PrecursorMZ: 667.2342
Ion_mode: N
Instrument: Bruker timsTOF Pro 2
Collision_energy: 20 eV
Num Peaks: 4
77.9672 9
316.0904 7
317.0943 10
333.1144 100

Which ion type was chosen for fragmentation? [2M-H]-
Provide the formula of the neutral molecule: C14H18N6O2S
Deduced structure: NS(=O)(=O)NCCNc1nc(-c2cccnc2)nc2c1CCC2
